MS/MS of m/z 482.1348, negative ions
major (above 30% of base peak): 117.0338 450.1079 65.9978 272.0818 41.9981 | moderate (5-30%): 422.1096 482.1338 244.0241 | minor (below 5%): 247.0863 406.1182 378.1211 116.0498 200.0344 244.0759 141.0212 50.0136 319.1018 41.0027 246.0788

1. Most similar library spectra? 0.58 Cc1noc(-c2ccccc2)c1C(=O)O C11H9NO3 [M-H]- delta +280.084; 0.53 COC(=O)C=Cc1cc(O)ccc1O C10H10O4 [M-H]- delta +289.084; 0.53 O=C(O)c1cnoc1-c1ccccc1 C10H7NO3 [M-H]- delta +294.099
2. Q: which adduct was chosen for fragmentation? [M-H]-
3. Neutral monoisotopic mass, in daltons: 483.1430
4. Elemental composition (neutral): C27H21N3O6
5. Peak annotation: 450.1079 C26H16N3O5-; 272.0818 C17H10N3O-; 117.0338 C8H5O-
6. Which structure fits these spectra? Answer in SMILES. COC(=O)c1ccc(C(=O)OC)c(NC(=O)c2c(-c3ccccc3)c(-c3ccccc3)n[nH]c2=O)c1
7. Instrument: Orbitrap ID-X
8. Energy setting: NCE 20/30/60 merged
